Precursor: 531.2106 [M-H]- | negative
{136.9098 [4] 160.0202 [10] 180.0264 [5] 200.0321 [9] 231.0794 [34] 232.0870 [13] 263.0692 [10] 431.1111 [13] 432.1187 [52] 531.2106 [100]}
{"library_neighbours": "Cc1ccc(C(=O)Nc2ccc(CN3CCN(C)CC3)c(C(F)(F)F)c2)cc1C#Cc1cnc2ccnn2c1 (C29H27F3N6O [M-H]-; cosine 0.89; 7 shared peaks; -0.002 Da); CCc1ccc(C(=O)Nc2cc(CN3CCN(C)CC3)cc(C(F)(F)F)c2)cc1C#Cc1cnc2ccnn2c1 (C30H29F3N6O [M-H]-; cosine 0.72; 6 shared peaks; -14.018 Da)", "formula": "C29H27F3N6O", "smiles": "Cc1ccc(C(=O)Nc2ccc(CN3CCN(C)CC3)c(C(F)(F)F)c2)cc1C#Cc1cnc2[nH]ncc2c1", "instrument": "Orbitrap ID-X, MSn scans merged into one pseudo-MS2", "collision_energy": "stepped or merged NCE 20/40/45/60"}
